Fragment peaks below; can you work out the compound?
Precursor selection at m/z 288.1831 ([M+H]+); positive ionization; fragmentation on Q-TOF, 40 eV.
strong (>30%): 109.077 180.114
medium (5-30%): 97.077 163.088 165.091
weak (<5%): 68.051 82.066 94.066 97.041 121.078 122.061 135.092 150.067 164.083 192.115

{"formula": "C15H21N5O", "smiles": "Cc1n[nH]c(C)c1CNC(=O)c1cnc(C(C)(C)C)nc1"}
